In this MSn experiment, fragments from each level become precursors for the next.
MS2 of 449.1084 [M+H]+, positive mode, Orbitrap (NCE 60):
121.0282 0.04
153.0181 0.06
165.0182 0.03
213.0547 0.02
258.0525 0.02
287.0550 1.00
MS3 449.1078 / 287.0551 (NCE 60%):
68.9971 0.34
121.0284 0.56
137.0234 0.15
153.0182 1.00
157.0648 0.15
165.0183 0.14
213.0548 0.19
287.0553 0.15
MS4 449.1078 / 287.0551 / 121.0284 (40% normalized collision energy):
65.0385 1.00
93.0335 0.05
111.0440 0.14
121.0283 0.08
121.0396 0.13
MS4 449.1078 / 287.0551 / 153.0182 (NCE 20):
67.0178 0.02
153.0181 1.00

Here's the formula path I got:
C21H21O11+, minus C6H10O5 gives C15H11O6+
formula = C21H20O11
smiles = O=c1c(O)c(-c2ccc(O)cc2)oc2cc(OC3OC(CO)C(O)C(O)C3O)cc(O)c12
